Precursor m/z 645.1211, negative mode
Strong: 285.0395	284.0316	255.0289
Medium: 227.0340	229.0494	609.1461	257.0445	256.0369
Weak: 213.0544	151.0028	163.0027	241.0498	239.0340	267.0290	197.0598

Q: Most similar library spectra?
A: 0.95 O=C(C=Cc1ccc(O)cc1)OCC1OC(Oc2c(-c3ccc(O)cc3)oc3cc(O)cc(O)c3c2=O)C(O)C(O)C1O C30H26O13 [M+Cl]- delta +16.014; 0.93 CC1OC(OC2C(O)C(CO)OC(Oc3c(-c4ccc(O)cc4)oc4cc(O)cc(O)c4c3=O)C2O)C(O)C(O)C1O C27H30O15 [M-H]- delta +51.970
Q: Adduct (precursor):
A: [M+Cl]-
Q: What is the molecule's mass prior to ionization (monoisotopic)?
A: 610.1534
Q: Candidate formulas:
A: C27H30O16 (-2.8 ppm), C18H32Cl2F3N10O2PS (+3.2 ppm), C16H33Cl2N10O9P (-4.9 ppm); 512 CHNOPSFCl formulas within 5 ppm
Q: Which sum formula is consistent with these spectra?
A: C27H30O16
Q: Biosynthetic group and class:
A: Shikimates and Phenylpropanoids / Flavonoids
Q: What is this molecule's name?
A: Kaempferol 3-O-gentiobioside
Q: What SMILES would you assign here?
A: c1c(O)cc2oc(-c3ccc(O)cc3)c(OC3OC(COC4OC(CO)C(O)C(O)C4O)C(O)C(O)C3O)c(=O)c2c1O
Q: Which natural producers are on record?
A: Senna alata, Tribulus terrestris and 6 more
Q: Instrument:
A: Orbitrap ID-X
Q: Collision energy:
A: merged NCE 15/20/60
